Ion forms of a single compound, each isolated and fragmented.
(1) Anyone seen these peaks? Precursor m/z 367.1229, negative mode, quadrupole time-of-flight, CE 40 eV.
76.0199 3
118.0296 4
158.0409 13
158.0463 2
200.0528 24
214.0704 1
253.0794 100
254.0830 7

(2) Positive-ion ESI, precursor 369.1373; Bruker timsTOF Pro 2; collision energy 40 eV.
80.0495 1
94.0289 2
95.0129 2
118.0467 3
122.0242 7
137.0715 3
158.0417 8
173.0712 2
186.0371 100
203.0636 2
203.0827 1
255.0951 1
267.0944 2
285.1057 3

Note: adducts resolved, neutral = 368.1302 from 367.1229 as [M-H]-; 368.1300 from 369.1373 as [M+H]+.
Elemental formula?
C16H18F2N4O4
Product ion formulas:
from the [M+H]+ precursor, 186.0371 C8H6F2NO2+; 158.0417 C7H6F2NO+; 137.0715 C7H9N2O+; 122.0242 C6H4NO2+
Which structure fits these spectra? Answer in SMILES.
c1(OCC(F)F)ccc(C(=O)NC2(c3nc(C)no3)CCOCC2)cn1
Assigned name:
6-(2,2-difluoroethoxy)-N-[4-(3-methyl-1,2,4-oxadiazol-5-yl)oxan-4-yl]pyridine-3-carboxamide
